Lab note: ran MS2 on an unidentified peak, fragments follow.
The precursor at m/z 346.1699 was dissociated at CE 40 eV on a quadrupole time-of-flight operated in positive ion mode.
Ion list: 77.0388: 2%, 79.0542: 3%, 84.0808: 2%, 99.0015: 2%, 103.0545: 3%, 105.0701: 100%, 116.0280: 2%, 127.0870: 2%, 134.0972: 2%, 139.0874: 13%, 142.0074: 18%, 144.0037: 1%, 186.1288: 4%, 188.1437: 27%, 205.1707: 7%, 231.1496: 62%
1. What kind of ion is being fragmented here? [M+H]+
2. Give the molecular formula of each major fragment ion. 231.1496 C14H19N2O+, 205.1707 C13H21N2+, 188.1437 C13H18N+, 186.1288 C13H16N+, 142.0074 C4H4N3OS+, 139.0874 C7H11N2O+, 105.0701 C8H9+, 79.0542 C6H7+
3. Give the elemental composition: C17H23N5OS
4. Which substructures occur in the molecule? tertiary amine; urea; benzene ring; piperidine
5. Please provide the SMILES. Cc1nnc(NC(=O)NC2CCN(CCc3ccccc3)CC2)s1
